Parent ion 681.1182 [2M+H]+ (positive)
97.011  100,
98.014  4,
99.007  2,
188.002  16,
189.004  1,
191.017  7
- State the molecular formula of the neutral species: C14H16N2O4S2
- Formula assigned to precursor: C28H33N4O8S4+
- Interpreted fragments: 191.017 C10H7O2S+; 188.002 C6H6NO4S+; 97.011 C5H5S+
- Compound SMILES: CNS(=O)(=O)c1cc(C(=O)N(Cc2ccsc2)C2CC2)co1
- Instrument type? Bruker timsTOF Pro 2
- Energy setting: 60 eV
- CCS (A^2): 241.6
